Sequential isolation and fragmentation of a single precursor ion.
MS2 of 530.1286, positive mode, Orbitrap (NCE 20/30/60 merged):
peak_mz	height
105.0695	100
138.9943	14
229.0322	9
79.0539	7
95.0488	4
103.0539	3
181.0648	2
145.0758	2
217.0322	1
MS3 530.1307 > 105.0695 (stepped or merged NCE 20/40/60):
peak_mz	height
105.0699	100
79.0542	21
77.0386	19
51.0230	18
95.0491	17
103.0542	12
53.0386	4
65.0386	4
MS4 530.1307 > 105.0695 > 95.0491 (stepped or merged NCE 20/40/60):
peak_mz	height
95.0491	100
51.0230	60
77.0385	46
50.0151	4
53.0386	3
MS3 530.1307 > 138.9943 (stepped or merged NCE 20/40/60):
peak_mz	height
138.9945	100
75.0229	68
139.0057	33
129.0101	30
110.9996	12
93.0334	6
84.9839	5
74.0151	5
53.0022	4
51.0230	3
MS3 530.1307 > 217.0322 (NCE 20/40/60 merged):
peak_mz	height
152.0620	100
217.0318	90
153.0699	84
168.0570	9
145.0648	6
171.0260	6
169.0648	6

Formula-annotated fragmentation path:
C29H25ClN3O3S+ -(C21H16ClN3O3S)-> C8H9+
C29H25ClN3O3S+ -(C22H21N3O2S)-> C7H4ClO+
C29H25ClN3O3S+ -(C17H16ClN3O)-> C12H9O2S+
Adduct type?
[M+H]+
Write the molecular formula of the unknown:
C29H24ClN3O3S
2D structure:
Cc1ccc(CN(Cc2ccc(-c3ccccc3S(=O)(=O)NC#N)cc2)C(=O)c2ccccc2Cl)cc1
